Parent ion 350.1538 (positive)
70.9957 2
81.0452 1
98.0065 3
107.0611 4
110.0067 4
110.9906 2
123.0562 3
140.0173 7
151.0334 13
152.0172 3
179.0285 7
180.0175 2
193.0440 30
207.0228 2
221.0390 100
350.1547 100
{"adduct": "[M+H]+", "neutral_mass": "349.1460", "formula": "C17H23N3O3S", "groups": "amide; pyrrolidine; thiazole", "smiles": "n1oc(C)c(-c2nc(C)c(C(=O)N3CCC(COCC)C3)s2)c1C", "instrument": "Bruker timsTOF Pro 2", "collision_energy": "20/40/60 eV combined", "ccs": "186.6"}
